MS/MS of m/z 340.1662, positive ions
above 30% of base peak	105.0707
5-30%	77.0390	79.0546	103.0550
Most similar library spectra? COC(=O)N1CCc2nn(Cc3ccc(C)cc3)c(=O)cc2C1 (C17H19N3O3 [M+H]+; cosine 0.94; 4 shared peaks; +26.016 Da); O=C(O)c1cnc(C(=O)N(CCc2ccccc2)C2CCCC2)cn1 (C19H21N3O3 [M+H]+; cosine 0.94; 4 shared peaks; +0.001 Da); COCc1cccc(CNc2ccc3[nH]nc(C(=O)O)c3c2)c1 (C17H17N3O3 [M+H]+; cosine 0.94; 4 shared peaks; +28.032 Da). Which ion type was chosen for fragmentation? [M+H]+. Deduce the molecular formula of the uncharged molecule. C19H21N3O3. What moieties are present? amide; benzene ring; pyridine; pyrrolidine. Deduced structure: Cc1cccc(Cn2cccc(C(=O)N3CCC(C(N)=O)C3)c2=O)c1. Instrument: Bruker timsTOF Pro 2. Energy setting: 60 eV. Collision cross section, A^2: 184.4.
